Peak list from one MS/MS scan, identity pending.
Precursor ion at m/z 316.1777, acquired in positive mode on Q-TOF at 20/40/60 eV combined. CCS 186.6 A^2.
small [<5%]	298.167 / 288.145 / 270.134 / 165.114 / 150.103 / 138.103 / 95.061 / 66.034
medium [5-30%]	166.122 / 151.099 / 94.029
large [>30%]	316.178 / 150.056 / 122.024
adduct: [M+H]+
formula: C16H21N5O2
smiles: CCOc1ccc(C(=O)NCc2cc(C)nc(N(C)C)n2)cn1
name: N-{[2-(dimethylamino)-6-methylpyrimidin-4-yl]methyl}-6-ethoxypyridine-3-carboxamide
